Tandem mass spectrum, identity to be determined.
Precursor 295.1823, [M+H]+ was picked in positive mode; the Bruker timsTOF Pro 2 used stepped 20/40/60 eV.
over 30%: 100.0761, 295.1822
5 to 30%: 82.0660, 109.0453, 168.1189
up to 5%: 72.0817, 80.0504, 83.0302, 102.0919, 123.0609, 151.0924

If [M+H]+ is correct, the neutral compound is 295.1823 - 1.0073 = 294.1750 Da.
My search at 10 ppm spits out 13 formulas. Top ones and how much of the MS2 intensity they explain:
C13H24F2N2O3 -1.6 ppm, 55%
C16H23FN2O2 +2.3 ppm, 90%
C16H26N2OS -5.3 ppm, 55%
C19H22N2O +6.2 ppm, 55%
C9H20F2N8O +7.5 ppm, 74%
Best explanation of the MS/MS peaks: C16H23FN2O2 (+2.3 ppm, RDBE 6).
Peak-by-peak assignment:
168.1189 C10H15FN+, loss of C6H9NO2
151.0924 C10H12F+, loss of C6H12N2O2
109.0453 C7H6F+, loss of C9H18N2O2; fluorobenzyl
100.0761 C5H10NO+, loss of C11H14FNO
82.0660 C5H8N+, loss of C11H16FNO2
72.0817 C4H10N+, loss of C12H14FNO2
Best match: C1COC(C)C(C(=O)NCC(C)(C)c2ccccc2F)N1 [C16H23FN2O2]
